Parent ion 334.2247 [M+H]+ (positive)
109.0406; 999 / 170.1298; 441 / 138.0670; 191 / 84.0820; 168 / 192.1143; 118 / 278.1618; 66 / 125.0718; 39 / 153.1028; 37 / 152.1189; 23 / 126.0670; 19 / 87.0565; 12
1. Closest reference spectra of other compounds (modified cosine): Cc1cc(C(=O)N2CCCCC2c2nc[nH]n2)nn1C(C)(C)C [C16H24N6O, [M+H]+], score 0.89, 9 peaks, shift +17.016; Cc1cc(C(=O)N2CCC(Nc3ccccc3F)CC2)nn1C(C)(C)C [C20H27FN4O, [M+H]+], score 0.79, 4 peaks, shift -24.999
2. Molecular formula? C17H27N5O2
3. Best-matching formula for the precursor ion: C17H28N5O2+
4. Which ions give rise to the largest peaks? 192.1143 C10H14N3O+, 170.1298 C8H16N3O+, 138.0670 C6H8N3O+, 109.0406 C5H5N2O+, 84.0820 C5H10N+
5. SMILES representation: Cc1cc(C(=O)N2CCC(N3CCNC3=O)CC2)nn1C(C)(C)C
6. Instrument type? Bruker timsTOF Pro 2
7. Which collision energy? 40 eV
8. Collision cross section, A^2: 180.6
